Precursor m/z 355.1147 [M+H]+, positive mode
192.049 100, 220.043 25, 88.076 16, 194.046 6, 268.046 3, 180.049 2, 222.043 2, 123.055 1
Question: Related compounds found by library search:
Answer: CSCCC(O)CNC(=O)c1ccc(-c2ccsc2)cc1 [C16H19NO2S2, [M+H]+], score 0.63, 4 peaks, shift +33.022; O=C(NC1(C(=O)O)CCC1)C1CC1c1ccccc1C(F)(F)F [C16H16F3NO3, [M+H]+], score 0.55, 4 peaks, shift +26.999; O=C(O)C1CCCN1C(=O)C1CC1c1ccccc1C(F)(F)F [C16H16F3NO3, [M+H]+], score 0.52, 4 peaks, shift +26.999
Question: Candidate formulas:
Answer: C16H22N2O3S2 (+0.7 ppm), C15H24ClFO4S (+1.8 ppm), C11H20F2N6OS2 (-9.6 ppm); 102 CHNOPSFCl formulas within 10 ppm
Question: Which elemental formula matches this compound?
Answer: C16H22N2O3S2
Question: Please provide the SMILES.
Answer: CSCC(=O)Nc1sc2c(c1C(=O)N1CCOCC1)CCCC2
Question: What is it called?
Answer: 2-(methylsulfanyl)-N-[3-(morpholine-4-carbonyl)-4,5,6,7-tetrahydro-1-benzothiophen-2-yl]acetamide
Question: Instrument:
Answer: Bruker timsTOF Pro 2
Question: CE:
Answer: 40 eV
Question: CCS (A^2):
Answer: 181.3
